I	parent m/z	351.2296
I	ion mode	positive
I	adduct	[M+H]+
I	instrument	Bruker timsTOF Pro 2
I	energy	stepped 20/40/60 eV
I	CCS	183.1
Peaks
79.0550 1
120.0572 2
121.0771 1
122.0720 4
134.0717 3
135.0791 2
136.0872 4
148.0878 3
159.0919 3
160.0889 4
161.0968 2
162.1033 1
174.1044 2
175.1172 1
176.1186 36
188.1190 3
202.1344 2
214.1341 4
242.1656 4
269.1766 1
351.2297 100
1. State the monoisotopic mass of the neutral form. 350.2219
2. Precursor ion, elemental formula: C20H27N6+
3. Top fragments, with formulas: 242.1656 C15H20N3+; 214.1341 C13H16N3+; 176.1186 C10H14N3+; 160.0889 C9H10N3+; 159.0919 C10H11N2+; 136.0872 C7H10N3+; 134.0717 C7H8N3+; 122.0720 C6H8N3+
4. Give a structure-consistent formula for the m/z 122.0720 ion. C6H8N3+
5. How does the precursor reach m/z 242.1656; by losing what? C5H7N3
6. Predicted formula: C20H26N6
7. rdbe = 11
8. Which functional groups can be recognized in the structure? aniline nitrogen, piperidine, pyrimidine
9. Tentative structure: c1nnc(C2CCCN(c3nc(C4CC4)nc4c3CCC4)C2)n1C1CC1
